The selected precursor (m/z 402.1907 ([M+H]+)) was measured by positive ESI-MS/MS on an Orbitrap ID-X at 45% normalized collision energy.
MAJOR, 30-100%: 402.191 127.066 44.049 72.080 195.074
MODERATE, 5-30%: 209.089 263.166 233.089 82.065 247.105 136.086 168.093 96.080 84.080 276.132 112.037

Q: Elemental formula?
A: C18H23F4N5O
Q: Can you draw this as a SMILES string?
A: CCc1ncnc(N2CC3CN(C4CCN(CC(F)(F)F)C4=O)CC3C2)c1F
